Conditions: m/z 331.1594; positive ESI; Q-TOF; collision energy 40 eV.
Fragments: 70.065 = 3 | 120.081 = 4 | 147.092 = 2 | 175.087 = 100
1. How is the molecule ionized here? [M+H]+
2. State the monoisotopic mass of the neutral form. 330.1514
3. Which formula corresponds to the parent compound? C17H22N4OS
4. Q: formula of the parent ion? C17H23N4OS+
5. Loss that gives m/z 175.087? C7H12N2S
6. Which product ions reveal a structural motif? 70.065 = pyrrolinium (proline/pyrrolidine immonium)
7. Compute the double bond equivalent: 9
8. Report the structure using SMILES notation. n1cc(C(=O)N(C)Cc2csc(CC)n2)ccc1N1CCCC1
9. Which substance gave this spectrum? N-[(2-ethyl-1,3-thiazol-4-yl)methyl]-N-methyl-6-(pyrrolidin-1-yl)pyridine-3-carboxamide
